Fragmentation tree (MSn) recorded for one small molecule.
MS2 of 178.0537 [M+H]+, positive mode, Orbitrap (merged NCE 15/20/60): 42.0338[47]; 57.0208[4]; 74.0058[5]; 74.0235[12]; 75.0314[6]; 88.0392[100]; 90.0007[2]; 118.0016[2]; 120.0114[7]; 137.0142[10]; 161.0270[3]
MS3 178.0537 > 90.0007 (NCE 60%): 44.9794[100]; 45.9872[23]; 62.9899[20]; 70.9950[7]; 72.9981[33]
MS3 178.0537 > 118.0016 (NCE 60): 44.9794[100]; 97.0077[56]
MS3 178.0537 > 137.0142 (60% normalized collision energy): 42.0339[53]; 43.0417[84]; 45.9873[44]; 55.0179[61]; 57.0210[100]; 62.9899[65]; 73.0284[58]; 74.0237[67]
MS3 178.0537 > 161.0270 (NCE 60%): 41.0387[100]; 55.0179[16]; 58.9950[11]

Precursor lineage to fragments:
C6H12NO3S+ -(C4H8O2)-> C2H4NOS+
C6H12NO3S+ -(C3H5)-> C3H7NO3S+
C6H12NO3S+ -(H3N)-> C6H9O3S+
{"formula": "C6H11NO3S", "class": "Amino acids, peptides, and analogues", "np_class": "Amino acids and Peptides > Small peptides", "smiles": "C=CC[S+]([O-])CC(N)C(=O)O", "name": "Alliin"}
